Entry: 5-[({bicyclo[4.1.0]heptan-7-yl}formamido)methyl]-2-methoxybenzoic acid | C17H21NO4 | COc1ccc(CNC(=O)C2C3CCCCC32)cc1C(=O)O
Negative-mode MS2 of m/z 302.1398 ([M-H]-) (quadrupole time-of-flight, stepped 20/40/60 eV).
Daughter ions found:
High (above 30% of base peak): [119.0498 138.0920 228.1391]
Mid (5-30%): [258.1494]
Low (below 5%): [256.1354 302.1423]
Collision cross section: 186.3
